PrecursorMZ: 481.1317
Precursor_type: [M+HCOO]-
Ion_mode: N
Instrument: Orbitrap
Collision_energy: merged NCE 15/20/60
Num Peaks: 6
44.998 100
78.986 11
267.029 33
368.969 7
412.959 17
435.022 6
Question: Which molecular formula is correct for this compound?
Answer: C20H25ClN4O3S
Question: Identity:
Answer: 1-(4-(5'-Chloro-3,5-dimethyl-2,4'-bipyridin-2'-yl)piperazin-1-yl)-3-(methylsulfonyl)propan-1-one
Question: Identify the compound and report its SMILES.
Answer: Cc1cnc(-c2cc(N3CCN(C(=O)CCS(C)(=O)=O)CC3)ncc2Cl)c(C)c1
